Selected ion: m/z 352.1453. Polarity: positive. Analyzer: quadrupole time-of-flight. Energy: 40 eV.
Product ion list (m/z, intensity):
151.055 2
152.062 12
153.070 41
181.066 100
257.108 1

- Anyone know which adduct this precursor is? [M+H]+
- If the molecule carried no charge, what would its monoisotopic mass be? 351.1372
- Possible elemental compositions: C12H19F6N3O2 (-0.3 ppm), C12H20ClF2N7O (-1.6 ppm), C23H17N3O (+2.5 ppm), C16H14FN9 (+6.8 ppm); 62 CHNOPSFCl formulas within 10 ppm
- Formula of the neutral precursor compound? C23H17N3O
- Elemental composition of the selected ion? C23H18N3O+
- Top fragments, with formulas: 181.066 C13H9O+, 153.070 C12H9+, 152.062 C12H8+
- Write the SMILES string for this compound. O=C(c1ccc(-c2ccccc2)cc1)N(c1ccccn1)c1ccccn1
